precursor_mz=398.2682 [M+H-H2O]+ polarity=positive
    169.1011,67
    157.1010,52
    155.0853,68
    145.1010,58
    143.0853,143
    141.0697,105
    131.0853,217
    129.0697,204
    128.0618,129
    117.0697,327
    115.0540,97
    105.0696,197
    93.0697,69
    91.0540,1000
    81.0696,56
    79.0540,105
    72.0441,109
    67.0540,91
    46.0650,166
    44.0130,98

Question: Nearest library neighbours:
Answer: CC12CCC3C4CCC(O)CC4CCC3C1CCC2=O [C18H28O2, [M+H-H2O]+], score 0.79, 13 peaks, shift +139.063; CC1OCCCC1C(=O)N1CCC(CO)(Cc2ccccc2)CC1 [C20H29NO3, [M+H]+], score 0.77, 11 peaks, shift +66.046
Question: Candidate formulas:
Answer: C15H35F2N7O4 (-0.9 ppm), C25H37NO4 (-1.9 ppm), C23H36F3NO2 (+4.0 ppm), C18H34F5N5 (-4.7 ppm); 18 CHNOPSFCl formulas within 5 ppm
Question: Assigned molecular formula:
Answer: C25H37NO4
Question: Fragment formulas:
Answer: 131.0853 C10H11+; 129.0697 C10H9+; 117.0697 C9H9+; 105.0696 C8H9+; 91.0540 C7H7+
Question: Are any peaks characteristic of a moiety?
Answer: 91.0540 = benzyl/tropylium
Question: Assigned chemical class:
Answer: Fatty Acyls / Eicosanoids
Question: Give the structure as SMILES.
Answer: CCNC(=O)CCCC=CCC1C(O)CC(O)C1C=CC(O)CCc1ccccc1
Question: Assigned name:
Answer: Bimatoprost
Question: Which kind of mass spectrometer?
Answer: Orbitrap ID-X
Question: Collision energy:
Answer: NCE 60
